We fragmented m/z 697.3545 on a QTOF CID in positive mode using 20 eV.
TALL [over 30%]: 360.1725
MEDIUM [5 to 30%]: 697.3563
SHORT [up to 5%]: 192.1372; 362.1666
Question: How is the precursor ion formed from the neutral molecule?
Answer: [2M+Na]+
Question: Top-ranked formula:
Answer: C17H27N3O2S
Question: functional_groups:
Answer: alcohol, urea, pyrrolidine, thiazole
Question: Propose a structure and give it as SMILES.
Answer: CCC(NC(=O)N1CCCC1C1CCCCC1O)c1nccs1
